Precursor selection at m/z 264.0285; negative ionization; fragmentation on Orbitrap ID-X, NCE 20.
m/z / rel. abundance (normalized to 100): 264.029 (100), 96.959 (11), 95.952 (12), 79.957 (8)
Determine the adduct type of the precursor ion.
[M-H]-
Formulas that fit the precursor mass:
C7H12Cl2F3N3 (-1.0 ppm), C6H14F2NO4PS (+3.2 ppm), C7H11N3O6S (-4.1 ppm); 19 CHNOPSFCl formulas within 5 ppm
Q: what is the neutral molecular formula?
C7H11N3O6S
Assigned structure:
NC(=O)C1CCC2CN1C(=O)N2OS(=O)(=O)O
What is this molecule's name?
Avibactam
